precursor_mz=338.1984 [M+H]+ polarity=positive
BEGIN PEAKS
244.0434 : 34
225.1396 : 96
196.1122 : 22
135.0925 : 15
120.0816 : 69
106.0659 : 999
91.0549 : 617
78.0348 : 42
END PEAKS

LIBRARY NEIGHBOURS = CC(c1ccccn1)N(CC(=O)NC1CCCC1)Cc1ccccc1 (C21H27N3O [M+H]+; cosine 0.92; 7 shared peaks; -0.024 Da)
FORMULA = C19H23N5O
PRECURSOR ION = C19H24N5O+
GROUPS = tertiary amine, benzene ring, pyridine
SMILES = CC(c1ccccn1)N(Cc1ccccc1)Cc1nc(N(C)C)no1
INSTRUMENT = Bruker timsTOF Pro 2
COLLISION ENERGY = 40 eV
CCS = 178.7
